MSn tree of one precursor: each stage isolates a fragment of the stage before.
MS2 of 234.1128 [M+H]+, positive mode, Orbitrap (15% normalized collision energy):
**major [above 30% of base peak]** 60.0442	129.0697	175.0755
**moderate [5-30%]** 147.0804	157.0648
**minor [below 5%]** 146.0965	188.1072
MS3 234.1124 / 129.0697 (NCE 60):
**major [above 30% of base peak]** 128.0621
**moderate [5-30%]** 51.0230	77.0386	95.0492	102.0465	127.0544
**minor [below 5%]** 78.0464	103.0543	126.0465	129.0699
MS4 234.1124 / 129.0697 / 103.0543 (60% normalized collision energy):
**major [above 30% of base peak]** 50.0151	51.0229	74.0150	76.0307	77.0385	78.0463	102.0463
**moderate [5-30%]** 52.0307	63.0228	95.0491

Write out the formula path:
C13H16NO3+, minus C3H7NO3 gives C10H9+, minus C2H2 gives C8H7+
Formula	C13H15NO3
Class	Benzenoids / Naphthalenes
Smiles	OC(=O)C1(NC(C)=O)CCCc2ccccc21
Name	1-acetamido-1,2,3,4-tetrahydronaphthalene-1-carboxylic acid
